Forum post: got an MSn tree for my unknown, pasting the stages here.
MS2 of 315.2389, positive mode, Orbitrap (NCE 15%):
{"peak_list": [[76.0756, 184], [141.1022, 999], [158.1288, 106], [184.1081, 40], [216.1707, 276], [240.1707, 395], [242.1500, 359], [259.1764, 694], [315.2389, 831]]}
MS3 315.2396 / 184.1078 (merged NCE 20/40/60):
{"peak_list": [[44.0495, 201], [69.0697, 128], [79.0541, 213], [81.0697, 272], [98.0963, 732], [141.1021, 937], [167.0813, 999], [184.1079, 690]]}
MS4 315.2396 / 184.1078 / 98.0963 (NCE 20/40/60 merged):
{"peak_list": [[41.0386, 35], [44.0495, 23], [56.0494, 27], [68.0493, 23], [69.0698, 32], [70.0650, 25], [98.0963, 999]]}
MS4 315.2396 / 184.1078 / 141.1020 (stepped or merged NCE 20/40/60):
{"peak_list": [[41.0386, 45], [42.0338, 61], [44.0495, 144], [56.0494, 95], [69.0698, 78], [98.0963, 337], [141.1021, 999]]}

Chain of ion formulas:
C15H31N4O3+, minus C7H17NO gives C8H14N3O2+, minus C2H2N2O2 gives C6H12N+
C15H31N4O3+, minus C7H17NO gives C8H14N3O2+, minus CHNO gives C7H13N2O+
Adduct: [M+H]+
Formula: C15H30N4O3
Smiles: C(C)(C)(C)NC(=O)N1CCC(CNC(=O)NCCOC)CC1
